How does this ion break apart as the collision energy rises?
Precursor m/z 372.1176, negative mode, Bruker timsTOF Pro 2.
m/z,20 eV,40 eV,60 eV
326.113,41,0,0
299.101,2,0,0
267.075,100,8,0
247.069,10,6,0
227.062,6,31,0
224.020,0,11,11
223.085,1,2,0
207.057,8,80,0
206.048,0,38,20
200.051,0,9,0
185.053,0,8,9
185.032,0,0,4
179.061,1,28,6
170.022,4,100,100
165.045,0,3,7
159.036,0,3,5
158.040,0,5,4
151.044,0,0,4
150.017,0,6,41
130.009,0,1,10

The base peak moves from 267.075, C13H10F3N2O-, at the lowest energy to 170.022, C8H3F3N-, at the highest.
Adduct	[M+HCOO]-
Formula	C15H16F3N3O2
Smiles	N#Cc1cc(N2CCCC(O)(CC(N)=O)C2)ccc1C(F)(F)F
